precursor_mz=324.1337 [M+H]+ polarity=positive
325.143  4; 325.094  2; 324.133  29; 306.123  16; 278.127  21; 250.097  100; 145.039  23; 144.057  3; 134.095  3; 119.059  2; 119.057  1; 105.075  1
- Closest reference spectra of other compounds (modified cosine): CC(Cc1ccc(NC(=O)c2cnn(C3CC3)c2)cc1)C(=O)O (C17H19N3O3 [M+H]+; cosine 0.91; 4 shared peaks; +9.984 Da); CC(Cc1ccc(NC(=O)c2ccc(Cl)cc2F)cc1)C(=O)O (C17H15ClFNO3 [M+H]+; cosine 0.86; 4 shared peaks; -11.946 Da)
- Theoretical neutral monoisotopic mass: 323.1270
- Possible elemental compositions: C15H21ClF3NO (+0.1 ppm), C13H18ClN7O (+0.9 ppm), C12H18N7O2P (+1.4 ppm), C18H17N3O3 (-1.8 ppm), C14H13N9O (+6.6 ppm); 43 CHNOPSFCl formulas within 10 ppm
- MolecularFormula: C18H17N3O3
- Moieties: carboxylic acid; amide; benzene ring; pyrazole
- 2D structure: CC(Cc1ccc(NC(=O)c2ccc3[nH]ncc3c2)cc1)C(=O)O
- Which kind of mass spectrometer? Bruker timsTOF Pro 2
- CE: 20 eV
- CCS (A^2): 176.8
